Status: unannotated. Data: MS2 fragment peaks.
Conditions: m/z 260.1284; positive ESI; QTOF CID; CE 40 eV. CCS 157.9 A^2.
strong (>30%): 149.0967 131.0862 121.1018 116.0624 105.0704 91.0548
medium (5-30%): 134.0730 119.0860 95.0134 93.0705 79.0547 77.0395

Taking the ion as [M+H]+, the neutral mass is 260.1284 - 1.0073 = 259.1211 Da.
13 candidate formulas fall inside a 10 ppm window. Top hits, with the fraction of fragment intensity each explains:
C15H17NO3 +1.1 ppm, 100%
C12H18FNO4 -3.3 ppm, 85%
C9H18N5O2P +5.1 ppm, 100%
C8H14FN7O2 +7.0 ppm, 100%
Tie-break: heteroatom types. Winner C15H17NO3 (+1.1 ppm, RDBE 8); runner-up C9H18N5O2P needs more element kinds.
Fragment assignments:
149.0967 C10H13O+, loss of C5H5NO2
131.0862 C10H11+, loss of C5H7NO3
121.1018 C9H13+, loss of C6H5NO3
119.0860 C9H11+, loss of C6H7NO3
116.0624 C9H8+, loss of C6H10NO3
105.0704 C8H9+, loss of C7H9NO3
93.0705 C7H9+, loss of C8H9NO3
91.0548 C7H7+, loss of C8H11NO3; benzyl/tropylium
79.0547 C6H7+, loss of C9H11NO3
Pieces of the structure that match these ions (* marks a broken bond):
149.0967 *CCc1cc(C)c(O)c(C)c1
131.0862 *CCc1cc(C)c(*)c(C)c1
121.1018 *Cc1cc(C)c(*)c(C)c1
119.0860 *Cc1cc(C)c(*)c(C)c1
Confirmed: Cc1cc(CCNC(=O)c2ccco2)cc(C)c1O (C15H17NO3).
